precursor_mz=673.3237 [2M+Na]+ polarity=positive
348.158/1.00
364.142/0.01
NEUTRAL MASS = 325.1678
FORMULA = C20H23NO3
INSTRUMENT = Bruker timsTOF Pro 2
COLLISION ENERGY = 20 eV
CCS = 250.5
